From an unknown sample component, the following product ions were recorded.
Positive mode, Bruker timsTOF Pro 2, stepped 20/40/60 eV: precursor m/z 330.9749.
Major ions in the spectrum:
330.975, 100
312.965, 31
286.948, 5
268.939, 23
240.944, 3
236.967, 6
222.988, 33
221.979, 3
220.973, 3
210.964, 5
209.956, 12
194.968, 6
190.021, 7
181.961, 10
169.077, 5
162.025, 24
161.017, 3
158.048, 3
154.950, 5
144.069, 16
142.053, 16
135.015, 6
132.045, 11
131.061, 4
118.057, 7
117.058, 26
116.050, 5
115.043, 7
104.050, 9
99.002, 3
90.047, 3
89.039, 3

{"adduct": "[M+H]+", "neutral_mass": "329.9674", "fragments": "312.965 C11H10BrN2O2S+; 286.948 C9H8BrN2O2S+; 268.939 C9H6BrN2OS+; 222.988 C9H8BrN2+; 190.021 C9H6N2OS+; 162.025 C8H6N2S+; 154.950 C6H4Br+; 144.069 C9H8N2+", "formula": "C11H11BrN2O3S", "rdbe": "7", "smiles": "O=S(=O)(CCO)c1nccn1-c1ccc(Br)cc1", "name": "2-{[1-(4-bromophenyl)-1H-imidazol-2-yl]sulfonyl}ethan-1-ol"}
